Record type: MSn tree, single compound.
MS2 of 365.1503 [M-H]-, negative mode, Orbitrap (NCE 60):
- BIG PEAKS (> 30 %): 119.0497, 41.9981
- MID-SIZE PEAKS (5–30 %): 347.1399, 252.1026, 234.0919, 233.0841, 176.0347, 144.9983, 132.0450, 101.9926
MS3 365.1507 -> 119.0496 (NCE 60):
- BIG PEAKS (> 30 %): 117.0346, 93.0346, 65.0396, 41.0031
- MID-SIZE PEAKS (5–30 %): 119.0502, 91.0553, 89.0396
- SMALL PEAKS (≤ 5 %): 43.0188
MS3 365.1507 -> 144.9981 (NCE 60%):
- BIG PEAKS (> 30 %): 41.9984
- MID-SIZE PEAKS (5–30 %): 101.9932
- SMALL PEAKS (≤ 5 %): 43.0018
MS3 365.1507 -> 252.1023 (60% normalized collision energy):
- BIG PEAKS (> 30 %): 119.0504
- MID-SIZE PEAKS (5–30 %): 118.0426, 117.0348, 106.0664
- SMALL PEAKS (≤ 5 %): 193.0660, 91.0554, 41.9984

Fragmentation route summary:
C21H21N2O4- -(C13H14N2O3)-> C8H7O-
C21H21N2O4- -(C5H7NO2)-> C16H14NO2-
FORMULA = C21H22N2O4
SMILES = Cc1c(NC(=O)c2ccc3c(c2)CCO3)cccc1C(=O)N1CCOCC1
